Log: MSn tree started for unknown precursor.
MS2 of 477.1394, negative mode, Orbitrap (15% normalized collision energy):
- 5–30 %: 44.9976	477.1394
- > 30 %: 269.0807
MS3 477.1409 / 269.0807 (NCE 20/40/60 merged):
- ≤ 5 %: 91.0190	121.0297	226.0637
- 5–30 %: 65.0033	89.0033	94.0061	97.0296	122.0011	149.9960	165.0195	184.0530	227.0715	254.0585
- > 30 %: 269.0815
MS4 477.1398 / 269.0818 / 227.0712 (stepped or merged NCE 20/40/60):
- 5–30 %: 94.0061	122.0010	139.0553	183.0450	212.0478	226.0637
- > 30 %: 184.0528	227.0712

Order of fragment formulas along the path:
C23H25O11-, minus C7H12O7 gives C16H13O4-, minus C2H2O gives C14H11O3-
Question: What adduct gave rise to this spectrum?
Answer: [M+HCOO]-
Question: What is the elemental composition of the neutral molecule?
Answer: C22H24O9
Question: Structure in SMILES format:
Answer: COc1cc(OC2OC(CO)C(O)C(O)C2O)cc2c1C(=O)CC(c1ccccc1)O2
Question: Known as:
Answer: 5-MethoxyPinocembroside
